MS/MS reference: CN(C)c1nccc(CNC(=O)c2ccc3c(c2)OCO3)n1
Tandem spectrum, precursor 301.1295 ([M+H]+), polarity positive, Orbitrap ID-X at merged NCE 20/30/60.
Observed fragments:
moz = 65.0383 | intensity = 6.4
moz = 121.0282 | intensity = 16.8
moz = 137.0820 | intensity = 7.2
moz = 139.0389 | intensity = 2.5
moz = 149.0232 | intensity = 100.0
moz = 152.1055 | intensity = 27.1
moz = 283.1193 | intensity = 10.5
moz = 301.1295 | intensity = 82.0
